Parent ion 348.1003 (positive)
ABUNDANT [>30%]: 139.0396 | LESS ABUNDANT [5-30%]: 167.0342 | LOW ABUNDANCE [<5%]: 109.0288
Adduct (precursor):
[M+H]+
Determine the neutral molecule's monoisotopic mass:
347.0924
MolecularFormula:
C18H18ClNO4
Main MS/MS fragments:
167.0342 C8H7O4+; 139.0396 C7H7O3+
Which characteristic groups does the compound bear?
amide; benzene ring; aryl chloride
Best-matching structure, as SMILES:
O=C(COc1c(C)occc1=O)N1CCCc2ccc(Cl)c(C)c21
Instrument:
Bruker timsTOF Pro 2
Collision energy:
40 eV
Collision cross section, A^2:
177.6
